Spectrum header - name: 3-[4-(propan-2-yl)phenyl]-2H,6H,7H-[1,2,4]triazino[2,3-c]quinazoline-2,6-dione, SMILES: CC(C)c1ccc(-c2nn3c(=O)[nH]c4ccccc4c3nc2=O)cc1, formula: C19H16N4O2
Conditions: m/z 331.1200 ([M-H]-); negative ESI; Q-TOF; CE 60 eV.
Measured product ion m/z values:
- 315.088 (1.00)
- 143.050 (0.84)
- 144.060 (0.16)
- 159.082 (0.15)
- 102.033 (0.10)
- 156.031 (0.07)
- 287.089 (0.02)
CCS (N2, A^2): 184.0
